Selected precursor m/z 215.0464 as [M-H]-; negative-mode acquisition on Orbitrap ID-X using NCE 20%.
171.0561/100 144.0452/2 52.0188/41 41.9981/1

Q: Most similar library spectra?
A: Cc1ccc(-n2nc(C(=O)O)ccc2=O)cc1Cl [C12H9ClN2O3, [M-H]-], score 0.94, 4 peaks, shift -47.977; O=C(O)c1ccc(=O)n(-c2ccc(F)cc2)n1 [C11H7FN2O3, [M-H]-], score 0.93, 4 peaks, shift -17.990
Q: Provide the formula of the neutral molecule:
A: C11H8N2O3
Q: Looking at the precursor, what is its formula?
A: C11H7N2O3-
Q: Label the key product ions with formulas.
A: 171.0561 C10H7N2O-
Q: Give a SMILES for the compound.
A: O=C(O)c1ccc(=O)n(-c2ccccc2)n1
